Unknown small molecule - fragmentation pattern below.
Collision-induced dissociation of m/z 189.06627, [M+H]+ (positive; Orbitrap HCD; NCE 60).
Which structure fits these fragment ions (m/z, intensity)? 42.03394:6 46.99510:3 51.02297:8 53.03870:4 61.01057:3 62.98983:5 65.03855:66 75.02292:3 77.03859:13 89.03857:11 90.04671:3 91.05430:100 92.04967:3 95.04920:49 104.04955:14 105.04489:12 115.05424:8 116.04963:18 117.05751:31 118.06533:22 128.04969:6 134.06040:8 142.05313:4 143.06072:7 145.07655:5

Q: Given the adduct [M+H]+, what is the neutral mass? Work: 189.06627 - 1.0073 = 188.0590 Da.
Within 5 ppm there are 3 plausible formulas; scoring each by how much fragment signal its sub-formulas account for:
C10H8N2O2 +2.2 ppm, 97%
C5H11F3N2S -2.7 ppm, 3%
C7H9FN2O3 -3.9 ppm, 61%
Annotation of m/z 128.04969 as C9H6N+ requires C10H8N2O2; C7H9FN2O3 cannot supply it.
The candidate C10H8N2O2 wins on explained fragment intensity; error +2.2 ppm, RDBE 8.
Explained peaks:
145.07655 C9H9N2+, loss of carbon dioxide (CO2)
143.06072 C9H7N2+, loss of formic acid (or H2O + CO) (CH2O2)
142.05313 C9H6N2+, loss of CH3O2
128.04969 C9H6N+, loss of CH3NO2
95.04920 C6H7O+, loss of C4H2N2O
89.03857 C7H5+, loss of C3H4N2O2
77.03859 C6H5+, loss of C4H4N2O2; phenyl
75.02292 C6H3+, loss of C4H6N2O2
Explained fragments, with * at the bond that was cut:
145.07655 *c1ccc(-n2cccn2)cc1
143.06072 *c1ccc(-n2cccn2)cc1
142.05313 *c1ccc(-n2cccn2)cc1
77.03859 *c1ccc(*)cc1
This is 4-(1H-Pyrazol-1-yl)benzoic acid (C10H8N2O2): C(=O)(O)c1ccc(-n2cccn2)cc1
